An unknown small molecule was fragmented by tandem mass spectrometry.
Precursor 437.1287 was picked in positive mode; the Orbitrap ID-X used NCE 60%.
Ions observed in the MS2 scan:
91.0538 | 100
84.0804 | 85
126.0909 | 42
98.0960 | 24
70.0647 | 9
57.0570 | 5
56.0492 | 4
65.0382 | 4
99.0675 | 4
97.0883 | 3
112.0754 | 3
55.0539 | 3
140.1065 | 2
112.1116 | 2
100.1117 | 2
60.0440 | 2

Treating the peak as [M+H]+ leaves a neutral of 437.1287 - 1.0073 = 436.1214 Da.
Formula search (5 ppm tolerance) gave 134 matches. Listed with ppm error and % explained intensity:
C15H20N10O2S2 +0.5 ppm, 100%
C30H16N2O2 +0.6 ppm, 100%
C13H20F4N4O8 -0.7 ppm, 100%
C22H17F5N2O2 +0.9 ppm, 100%
C21H25ClN2O4S -2.1 ppm, 100%
C21H25ClN2O4S or C30H16N2O2? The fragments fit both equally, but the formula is C21H25ClN2O4S (-2.1 ppm, RDBE 10).
Key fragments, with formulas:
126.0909 C7H12NO+, loss of C14H14ClNO3S
98.0960 C6H12N+, loss of C15H14ClNO4S
91.0538 C7H7+, loss of C14H19ClN2O4S; benzyl/tropylium
84.0804 C5H10N+, loss of C16H16ClNO4S
70.0647 C4H8N+, loss of C17H18ClNO4S
Substructures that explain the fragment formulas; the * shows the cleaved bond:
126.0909 *C(=O)N1CCCCCC1
98.0960 *N1CCCCCC1
91.0538 *Cc1ccccc1
With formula C21H25ClN2O4S, the structure that explains the spectrum is O=C(COc1ccc(S(=O)(=O)NCc2ccccc2)cc1Cl)N1CCCCCC1.
